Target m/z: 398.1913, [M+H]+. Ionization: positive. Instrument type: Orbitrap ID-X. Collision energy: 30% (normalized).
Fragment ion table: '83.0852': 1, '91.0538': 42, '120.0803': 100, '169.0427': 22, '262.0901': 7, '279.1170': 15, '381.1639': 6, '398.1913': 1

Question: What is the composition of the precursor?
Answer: C22H28N3O2S+
Question: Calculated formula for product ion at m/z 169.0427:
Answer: C7H9N2OS+
Question: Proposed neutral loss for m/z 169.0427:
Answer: C15H19NO
Question: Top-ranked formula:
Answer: C22H27N3O2S
Question: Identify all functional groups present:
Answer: amide, tertiary amine, benzene ring, thiophene
Question: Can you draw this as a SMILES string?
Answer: NC(=O)c1c(NC(=O)C2CCCCC2)sc2c1CCN(Cc1ccccc1)C2
